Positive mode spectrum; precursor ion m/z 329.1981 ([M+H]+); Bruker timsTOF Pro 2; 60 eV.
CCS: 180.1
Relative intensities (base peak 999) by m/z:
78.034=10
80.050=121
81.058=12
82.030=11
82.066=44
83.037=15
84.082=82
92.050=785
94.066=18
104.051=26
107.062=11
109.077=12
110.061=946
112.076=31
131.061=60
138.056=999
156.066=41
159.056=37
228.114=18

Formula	C18H24N4O2
Smiles	CCCc1nc(C(=O)N(Cc2ccccn2)C2CCNCC2)co1
